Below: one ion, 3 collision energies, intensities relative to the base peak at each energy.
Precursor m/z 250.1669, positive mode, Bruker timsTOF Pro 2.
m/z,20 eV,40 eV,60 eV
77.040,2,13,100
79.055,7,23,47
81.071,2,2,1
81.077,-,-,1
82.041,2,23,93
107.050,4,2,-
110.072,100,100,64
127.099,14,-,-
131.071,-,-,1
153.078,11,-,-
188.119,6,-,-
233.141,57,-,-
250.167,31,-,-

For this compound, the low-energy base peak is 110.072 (C5H8N3+) and the high-energy base peak is 77.040 (C6H5+).
ADDUCT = [M+H]+
FRAGMENTS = 233.141 C12H17N4O+, 153.078 C6H9N4O+, 127.099 C5H11N4+, 110.072 C5H8N3+, 82.041 C3H4N3+, 79.055 C6H7+, 77.040 C6H5+
FORMULA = C12H19N5O
SMILES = CCn1ncc(CNC(=O)C2CC(N)C3CC23)n1
